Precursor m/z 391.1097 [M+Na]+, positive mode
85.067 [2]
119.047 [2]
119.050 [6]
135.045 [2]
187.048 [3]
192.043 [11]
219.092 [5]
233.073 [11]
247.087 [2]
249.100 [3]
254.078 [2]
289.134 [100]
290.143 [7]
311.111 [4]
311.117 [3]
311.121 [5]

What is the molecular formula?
C17H21FN2O4S
Contained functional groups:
amide, lactam, sulfone, benzene ring, aryl fluoride
Compound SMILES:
CC(CS(C)(=O)=O)N(C(=O)c1cc2c(cc1F)NC(=O)CC2)C1CC1
Which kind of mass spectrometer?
Bruker timsTOF Pro 2
Energy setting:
40 eV
Collision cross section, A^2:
188.9
